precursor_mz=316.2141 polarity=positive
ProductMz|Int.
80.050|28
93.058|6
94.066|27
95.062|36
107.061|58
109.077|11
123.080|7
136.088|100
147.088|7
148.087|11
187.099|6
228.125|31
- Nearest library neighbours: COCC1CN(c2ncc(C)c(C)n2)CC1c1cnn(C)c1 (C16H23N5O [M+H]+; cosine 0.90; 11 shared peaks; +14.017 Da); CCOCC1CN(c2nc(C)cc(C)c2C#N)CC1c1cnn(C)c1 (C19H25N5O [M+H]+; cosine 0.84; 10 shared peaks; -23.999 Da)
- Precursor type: [M+H]+
- Empirical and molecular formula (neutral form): C17H25N5O
- In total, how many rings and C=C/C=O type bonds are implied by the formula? 8
- Top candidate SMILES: CCOCC1CN(c2ncc(C)c(C)n2)CC1c1cnn(C)c1
- Which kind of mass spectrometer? Bruker timsTOF Pro 2
- Collision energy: 60 eV
- CCS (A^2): 183.3
